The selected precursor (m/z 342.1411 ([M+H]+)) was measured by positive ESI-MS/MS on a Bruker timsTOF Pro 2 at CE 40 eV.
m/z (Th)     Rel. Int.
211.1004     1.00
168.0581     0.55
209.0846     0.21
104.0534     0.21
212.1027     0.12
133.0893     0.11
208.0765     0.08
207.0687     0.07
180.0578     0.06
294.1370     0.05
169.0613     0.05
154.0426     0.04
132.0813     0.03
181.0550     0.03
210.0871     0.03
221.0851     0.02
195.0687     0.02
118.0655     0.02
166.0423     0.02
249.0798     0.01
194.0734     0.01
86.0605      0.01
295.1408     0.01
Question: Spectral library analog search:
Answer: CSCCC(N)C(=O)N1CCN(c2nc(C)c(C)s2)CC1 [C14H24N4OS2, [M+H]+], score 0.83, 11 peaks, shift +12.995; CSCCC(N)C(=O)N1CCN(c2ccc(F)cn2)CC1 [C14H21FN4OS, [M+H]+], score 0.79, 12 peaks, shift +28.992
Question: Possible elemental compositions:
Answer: C11H21F2N5O3S (+1.5 ppm), C16H24ClN3OS (+2.8 ppm), C12H14F3N9 (+4.1 ppm), C9H21ClFN9S (+7.3 ppm); 56 CHNOPSFCl formulas within 10 ppm
Question: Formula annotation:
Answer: C16H24ClN3OS
Question: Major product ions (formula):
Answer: 211.1004 C11H16ClN2+, 209.0846 C11H14ClN2+, 168.0581 C9H11ClN+, 133.0893 C9H11N+, 104.0534 C4H10NS+
Question: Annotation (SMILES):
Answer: CSCCC(N)C(=O)N1CCN(c2cc(Cl)ccc2C)CC1
